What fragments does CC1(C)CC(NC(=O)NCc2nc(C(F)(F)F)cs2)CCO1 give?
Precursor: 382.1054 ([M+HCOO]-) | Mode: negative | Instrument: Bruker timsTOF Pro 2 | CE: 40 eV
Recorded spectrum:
81.976 : 19 <C3NS->, 131.972 : 23 <C4F2NS->, 151.978 : 100 <C4HF3NS->, 273.089 : 2, 293.095 : 30, 336.100 : 2 <C13H17F3N3O2S->
CCS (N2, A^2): 190.4
